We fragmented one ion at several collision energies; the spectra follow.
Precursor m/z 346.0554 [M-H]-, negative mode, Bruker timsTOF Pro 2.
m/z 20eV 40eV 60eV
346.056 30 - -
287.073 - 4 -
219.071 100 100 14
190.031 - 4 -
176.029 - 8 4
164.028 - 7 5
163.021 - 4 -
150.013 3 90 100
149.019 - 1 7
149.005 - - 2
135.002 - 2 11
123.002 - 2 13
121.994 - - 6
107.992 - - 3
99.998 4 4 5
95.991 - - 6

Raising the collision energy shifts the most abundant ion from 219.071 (C10H11N4S-) to 150.013 (C6H4N3S-).
1. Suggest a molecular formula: C13H13N7OS2
2. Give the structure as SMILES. n1cnc(N2CCN(C(=O)Nc3cnsn3)CC2)c2ccsc12
